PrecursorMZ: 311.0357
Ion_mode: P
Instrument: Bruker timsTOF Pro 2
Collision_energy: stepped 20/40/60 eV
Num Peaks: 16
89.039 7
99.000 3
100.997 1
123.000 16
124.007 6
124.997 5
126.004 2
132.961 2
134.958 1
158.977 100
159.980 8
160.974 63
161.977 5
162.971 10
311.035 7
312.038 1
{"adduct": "[M+H]+", "formula": "C14H12Cl2N2O2", "groups": "amide; benzene ring; pyridine; aryl chloride", "name": "N-{1-[(3,4-dichlorophenyl)methyl]-6-oxo-1,6-dihydropyridin-3-yl}acetamide", "smiles": "CC(=O)Nc1ccc(=O)n(Cc2ccc(Cl)c(Cl)c2)c1"}
